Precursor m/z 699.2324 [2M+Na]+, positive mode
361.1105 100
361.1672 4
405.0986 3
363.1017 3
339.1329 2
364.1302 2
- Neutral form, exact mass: 338.1201
- Assigned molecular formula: C18H18N4OS
- MS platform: Bruker timsTOF Pro 2
- Energy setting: 20/40 eV combined
